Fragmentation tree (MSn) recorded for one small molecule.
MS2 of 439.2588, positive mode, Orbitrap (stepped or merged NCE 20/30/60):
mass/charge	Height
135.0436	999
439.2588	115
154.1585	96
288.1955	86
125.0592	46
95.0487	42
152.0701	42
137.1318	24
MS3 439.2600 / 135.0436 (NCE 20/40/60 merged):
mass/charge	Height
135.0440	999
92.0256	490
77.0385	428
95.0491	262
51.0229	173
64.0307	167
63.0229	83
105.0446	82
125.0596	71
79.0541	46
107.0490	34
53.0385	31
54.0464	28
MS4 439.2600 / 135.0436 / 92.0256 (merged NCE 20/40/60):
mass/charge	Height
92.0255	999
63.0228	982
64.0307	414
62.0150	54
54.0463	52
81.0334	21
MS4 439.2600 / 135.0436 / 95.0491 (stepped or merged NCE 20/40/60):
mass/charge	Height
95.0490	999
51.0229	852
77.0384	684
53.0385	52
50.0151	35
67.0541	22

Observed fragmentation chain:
C26H35N2O4+, minus C18H28N2O2 gives C8H7O2+, minus C2H3O gives C6H4O+
C26H35N2O4+, minus C18H28N2O2 gives C8H7O2+, minus C2O gives C6H7O+
Question: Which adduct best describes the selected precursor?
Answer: [M+H]+
Question: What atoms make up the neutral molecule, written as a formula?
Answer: C26H34N2O4
Question: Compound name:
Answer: 4-methoxy-N-(3-{[(4-methoxybenzoyl)amino]methyl}-3,5,5-trimethylcyclohexyl)benzamide
Question: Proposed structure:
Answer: COc1ccc(C(=O)NCC2(C)CC(NC(=O)c3ccc(OC)cc3)CC(C)(C)C2)cc1
